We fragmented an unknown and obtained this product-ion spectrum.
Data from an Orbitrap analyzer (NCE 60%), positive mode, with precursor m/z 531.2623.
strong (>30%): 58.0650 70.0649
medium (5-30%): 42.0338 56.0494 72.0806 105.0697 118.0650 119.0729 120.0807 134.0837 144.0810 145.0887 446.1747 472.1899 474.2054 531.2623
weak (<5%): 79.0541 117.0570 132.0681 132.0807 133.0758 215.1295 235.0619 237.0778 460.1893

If [M+H]+ is correct, the neutral compound is 531.2623 - 1.0073 = 530.2550 Da.
Entry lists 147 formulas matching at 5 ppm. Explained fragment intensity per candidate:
C28H39FN4OS2 +0.2 ppm, 100%
C25H35ClF4N6 +0.4 ppm, 100%
C28H31FN8O2 -0.7 ppm, 100%
C30H34F4N2O2 -1.2 ppm, 100%
C31H30N8O +1.4 ppm, 100%
Result: C31H30N8O (+1.4 ppm, RDBE 21). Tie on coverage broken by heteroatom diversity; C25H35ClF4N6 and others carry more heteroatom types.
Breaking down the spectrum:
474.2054 C28H24N7O+, loss of C3H7N
446.1747 C26H20N7O+, loss of C5H11N
134.0837 C8H10N2+, loss of C23H21N6O
119.0729 C8H9N+, loss of C23H22N7O
118.0650 C8H8N+, loss of C23H23N7O
105.0697 C8H9+, loss of C23H22N8O
72.0806 C4H10N+, loss of C27H21N7O
70.0649 C4H8N+, loss of C27H23N7O
58.0650 C3H8N+, loss of C28H23N7O
These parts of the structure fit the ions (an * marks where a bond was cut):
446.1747 *N(*)c1ccc(Nc2ncc3c(=O)n(-c4c(C)cccc4C)c4nc5ccccc5n4c3n2)cc1
105.0697 *c1c(C)cccc1C
The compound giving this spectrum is Lck Inhibitor, C31H30N8O, SMILES Cc1cccc(C)c1-n1c(=O)c2cnc(Nc3ccc(N4CCN(C)CC4)cc3)nc2n2c3ccccc3nc12.
